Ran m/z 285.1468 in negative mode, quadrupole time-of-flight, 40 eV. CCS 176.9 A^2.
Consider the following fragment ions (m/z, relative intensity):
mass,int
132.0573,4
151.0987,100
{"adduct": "[M-H]-", "candidate_formulas": "C10H23FN2O6 (+0.2 ppm), C14H18N6O (-0.5 ppm), C13H22F4O2 (-5.3 ppm), C13H23ClN4O (-6.9 ppm); 18 CHNOPSFCl formulas within 10 ppm", "formula": "C14H18N6O", "precursor_ion": "C14H17N6O-", "name": "1-(3-cyclopropyl-1H-pyrazole-4-carbonyl)-2-(4H-1,2,4-triazol-3-yl)piperidine", "smiles": "O=C(c1c[nH]nc1C1CC1)N1CCCCC1c1nnc[nH]1"}
